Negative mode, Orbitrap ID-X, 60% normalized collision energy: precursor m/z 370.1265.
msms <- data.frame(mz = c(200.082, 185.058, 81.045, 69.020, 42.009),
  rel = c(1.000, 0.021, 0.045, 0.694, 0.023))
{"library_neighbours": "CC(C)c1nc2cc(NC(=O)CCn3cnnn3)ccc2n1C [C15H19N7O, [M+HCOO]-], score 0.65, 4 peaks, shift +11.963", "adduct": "[M+HCOO]-", "candidate_formulas": "C15H15N7O2 (-1.3 ppm), C13H24ClNO6 (-2.8 ppm), C9H21Cl2N9 (-4.3 ppm); 25 CHNOPSFCl formulas within 5 ppm", "formula": "C15H15N7O2", "smiles": "c1(C(=O)c2ccc(NC(=O)CCn3cnnn3)cc2)nccn1C"}
